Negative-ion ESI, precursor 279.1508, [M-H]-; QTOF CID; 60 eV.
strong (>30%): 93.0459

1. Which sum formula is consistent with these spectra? C18H20N2O
2. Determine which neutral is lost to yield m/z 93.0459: C13H14O
3. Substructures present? amide, benzene ring, pyridine
4. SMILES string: O=C(Nc1ccncc1)C1CCCC1Cc1ccccc1
